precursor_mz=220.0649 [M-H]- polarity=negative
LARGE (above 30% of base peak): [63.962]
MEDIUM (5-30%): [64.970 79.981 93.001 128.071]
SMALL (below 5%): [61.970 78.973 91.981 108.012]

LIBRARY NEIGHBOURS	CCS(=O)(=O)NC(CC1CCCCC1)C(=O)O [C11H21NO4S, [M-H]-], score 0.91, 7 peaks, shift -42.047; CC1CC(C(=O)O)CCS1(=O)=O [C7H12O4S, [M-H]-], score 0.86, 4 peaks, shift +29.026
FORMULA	C8H15NO4S
FRAGMENTS	128.071 C6H10NO2-; 93.001 C2H5O2S-; 79.981 H2NO2S-; 64.970 HO2S-; 63.962 O2S-
SMILES	CCS(=O)(=O)N1CCC(C(=O)O)CC1
INSTRUMENT	Orbitrap ID-X
COLLISION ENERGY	NCE 60
